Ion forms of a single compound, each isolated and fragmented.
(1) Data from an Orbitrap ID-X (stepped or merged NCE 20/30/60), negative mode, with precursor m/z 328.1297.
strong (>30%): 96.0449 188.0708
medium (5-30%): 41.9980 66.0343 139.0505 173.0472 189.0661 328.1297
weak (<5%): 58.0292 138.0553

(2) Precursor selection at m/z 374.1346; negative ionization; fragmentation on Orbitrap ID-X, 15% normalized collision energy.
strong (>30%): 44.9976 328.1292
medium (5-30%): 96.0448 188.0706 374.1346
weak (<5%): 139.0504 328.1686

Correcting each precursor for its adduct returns 329.1370 from 328.1297 as [M-H]-, 329.1364 from 374.1346 as [M+HCOO]-.
formula	C17H19N3O4
fragments	from the [M-H]- precursor, 189.0661 C10H9N2O2-; 188.0708 C11H10NO2-; 139.0505 C6H7N2O2-; 96.0449 C5H6NO-; 41.9980 CNO-
smiles	COc1cccc(N2CC(NC(=O)NCc3ccco3)CC2=O)c1
